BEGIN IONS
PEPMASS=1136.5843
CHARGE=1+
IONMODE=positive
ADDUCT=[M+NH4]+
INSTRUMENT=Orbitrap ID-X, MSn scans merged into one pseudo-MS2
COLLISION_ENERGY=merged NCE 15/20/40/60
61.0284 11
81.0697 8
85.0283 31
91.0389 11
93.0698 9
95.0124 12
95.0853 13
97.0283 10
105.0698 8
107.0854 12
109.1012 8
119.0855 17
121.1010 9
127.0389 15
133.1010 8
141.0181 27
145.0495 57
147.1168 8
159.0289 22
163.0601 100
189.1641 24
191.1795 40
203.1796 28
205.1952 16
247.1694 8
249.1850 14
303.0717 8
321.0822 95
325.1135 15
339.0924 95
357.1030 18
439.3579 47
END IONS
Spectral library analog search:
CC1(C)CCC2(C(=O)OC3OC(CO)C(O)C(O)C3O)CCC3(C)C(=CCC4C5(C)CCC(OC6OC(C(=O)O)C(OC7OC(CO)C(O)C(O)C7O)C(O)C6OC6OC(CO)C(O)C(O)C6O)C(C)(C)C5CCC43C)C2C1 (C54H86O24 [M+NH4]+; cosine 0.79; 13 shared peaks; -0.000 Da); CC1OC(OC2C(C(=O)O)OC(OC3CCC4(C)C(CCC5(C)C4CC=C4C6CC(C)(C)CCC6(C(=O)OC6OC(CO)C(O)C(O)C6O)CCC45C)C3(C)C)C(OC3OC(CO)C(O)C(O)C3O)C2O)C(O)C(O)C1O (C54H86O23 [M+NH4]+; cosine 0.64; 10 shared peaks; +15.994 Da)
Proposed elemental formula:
C54H86O24
Precursor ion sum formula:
C54H90NO24+
Major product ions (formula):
163.0601 C6H11O5+, 159.0289 C6H7O5+, 145.0495 C6H9O4+, 141.0181 C6H5O4+, 85.0283 C4H5O2+
What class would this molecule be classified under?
Lipids and lipid-like molecules > Prenol lipids > Terpene glycosides
Structure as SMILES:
CC1(C)CCC2(C(=O)OC3OC(CO)C(O)C(O)C3O)CCC3(C)C(=CCC4C5(C)CCC(OC6OC(C(=O)O)C(OC7OC(CO)C(O)C(O)C7O)C(OC7OC(CO)C(O)C(O)C7O)C6O)C(C)(C)C5CCC43C)C2C1
